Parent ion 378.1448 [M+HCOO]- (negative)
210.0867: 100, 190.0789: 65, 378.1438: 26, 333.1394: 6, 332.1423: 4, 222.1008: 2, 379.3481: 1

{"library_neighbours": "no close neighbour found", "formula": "C15H19F4N3O", "fragments": "332.1423 C15H18F4N3O-, 210.0867 C7H11F3N3O-", "rdbe": "6", "smiles": "O=C(NCCc1ccccc1F)NC1CCN(CC(F)(F)F)C1", "instrument": "Bruker timsTOF Pro 2", "collision_energy": "stepped 20/40/60 eV", "ccs": "185.7"}
